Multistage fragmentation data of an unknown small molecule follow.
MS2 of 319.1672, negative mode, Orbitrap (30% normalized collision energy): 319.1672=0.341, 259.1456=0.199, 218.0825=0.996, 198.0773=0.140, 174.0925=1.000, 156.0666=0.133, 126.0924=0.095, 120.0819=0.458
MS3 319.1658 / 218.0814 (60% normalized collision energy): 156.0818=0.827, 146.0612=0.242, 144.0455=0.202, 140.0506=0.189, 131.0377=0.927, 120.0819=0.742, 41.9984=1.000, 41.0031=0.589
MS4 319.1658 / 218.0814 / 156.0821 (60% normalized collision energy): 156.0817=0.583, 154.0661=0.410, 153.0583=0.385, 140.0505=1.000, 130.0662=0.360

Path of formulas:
C17H23N2O4-, minus C5H11NO gives C12H12NO3-, minus CH2O3 gives C11H10N-
1. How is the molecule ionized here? [M-H]-
2. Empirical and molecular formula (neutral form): C17H24N2O4
3. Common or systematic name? 4-(2-ethylanilino)-4-oxo-2-(oxolan-2-ylmethylamino)butanoic acid
4. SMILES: CCc1ccccc1NC(=O)CC(NCC1CCCO1)C(=O)O
